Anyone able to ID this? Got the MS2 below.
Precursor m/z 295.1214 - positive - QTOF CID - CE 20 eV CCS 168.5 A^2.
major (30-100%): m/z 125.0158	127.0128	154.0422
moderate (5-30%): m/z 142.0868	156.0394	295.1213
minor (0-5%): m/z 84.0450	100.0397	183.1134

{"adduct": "[M+H]+", "neutral_mass": "294.1135", "precursor_ion": "C15H20ClN2O2+", "fragments": "154.0422 C8H9ClN+, 142.0868 C7H12NO2+, 125.0158 C7H6Cl+", "diagnostic_ions": "125.0158 = chlorobenzyl", "formula": "C15H19ClN2O2", "rdbe": "7", "groups": "amide, lactam, benzene ring, aryl chloride", "smiles": "CC(C)NC(=O)C1CC(=O)N(Cc2ccccc2Cl)C1"}
